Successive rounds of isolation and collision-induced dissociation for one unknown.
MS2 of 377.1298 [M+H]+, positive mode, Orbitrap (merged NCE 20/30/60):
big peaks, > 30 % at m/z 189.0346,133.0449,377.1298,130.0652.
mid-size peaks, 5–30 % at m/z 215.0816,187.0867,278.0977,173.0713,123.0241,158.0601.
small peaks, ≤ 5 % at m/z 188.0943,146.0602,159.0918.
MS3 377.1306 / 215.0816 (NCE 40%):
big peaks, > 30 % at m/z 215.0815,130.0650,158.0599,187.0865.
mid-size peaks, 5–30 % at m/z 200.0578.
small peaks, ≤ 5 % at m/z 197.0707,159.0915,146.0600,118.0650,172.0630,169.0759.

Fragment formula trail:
C22H18FN2O3+, minus C10H7FO gives C12H11N2O2+
Q: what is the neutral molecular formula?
C22H17FN2O3
Can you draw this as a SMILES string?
CN(Cc1cc(=O)[nH]c2ccccc12)C(=O)c1ccc(-c2ccc(F)cc2)o1
